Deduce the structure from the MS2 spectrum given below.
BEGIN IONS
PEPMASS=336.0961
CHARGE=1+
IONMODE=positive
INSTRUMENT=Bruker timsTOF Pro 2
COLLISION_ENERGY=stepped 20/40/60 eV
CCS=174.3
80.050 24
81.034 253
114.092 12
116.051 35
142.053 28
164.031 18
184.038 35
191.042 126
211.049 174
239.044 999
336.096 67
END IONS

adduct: [M+H]+
neutral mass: 335.0882
precursor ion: C16H13F3N3O2+
fragments: 239.044 C11H6F3N2O+; 211.049 C10H6F3N2+
formula: C16H12F3N3O2
rdbe: 11
groups: amide; benzene ring; furan; pyrazole; trifluoromethyl
smiles: O=C(NCc1ccoc1)c1cccc(-n2nccc2C(F)(F)F)c1
